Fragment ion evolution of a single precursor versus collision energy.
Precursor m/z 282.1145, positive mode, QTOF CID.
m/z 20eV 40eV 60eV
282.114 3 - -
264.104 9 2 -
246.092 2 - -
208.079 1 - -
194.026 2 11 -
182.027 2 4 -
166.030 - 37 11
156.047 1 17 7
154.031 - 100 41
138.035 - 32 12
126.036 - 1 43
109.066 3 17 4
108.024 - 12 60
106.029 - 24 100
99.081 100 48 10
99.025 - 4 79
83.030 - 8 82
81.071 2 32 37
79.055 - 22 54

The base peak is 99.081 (C6H11O+) when the collision energy is low and 106.029 (C6H4NO+) when it is high.
Which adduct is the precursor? [M+H]+. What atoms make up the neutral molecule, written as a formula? C14H16FNO4. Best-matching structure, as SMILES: O=C(O)c1ccc(F)c(NC(=O)C2OC(C)CC2C)c1. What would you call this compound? 3-(3,5-dimethyloxolane-2-amido)-4-fluorobenzoic acid.
